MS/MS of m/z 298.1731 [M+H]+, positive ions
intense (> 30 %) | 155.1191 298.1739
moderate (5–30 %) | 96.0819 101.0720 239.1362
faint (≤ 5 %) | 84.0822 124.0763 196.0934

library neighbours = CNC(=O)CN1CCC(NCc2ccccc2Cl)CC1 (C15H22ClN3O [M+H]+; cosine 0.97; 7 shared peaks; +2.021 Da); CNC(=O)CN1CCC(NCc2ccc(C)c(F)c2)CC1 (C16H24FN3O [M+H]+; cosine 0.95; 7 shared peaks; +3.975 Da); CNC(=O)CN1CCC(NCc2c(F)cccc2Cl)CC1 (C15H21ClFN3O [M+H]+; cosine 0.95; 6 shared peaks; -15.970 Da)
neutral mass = 297.1653
formula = C15H21F2N3O
fragments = 239.1362 C13H17F2N2+, 155.1191 C8H15N2O+, 101.0720 C4H9N2O+, 96.0819 C6H10N+
rdbe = 6
smiles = N1(CC(=O)NC)CCC(NCc2cccc(F)c2F)CC1
instrument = Bruker timsTOF Pro 2
collision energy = 20 eV
ccs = 166.5
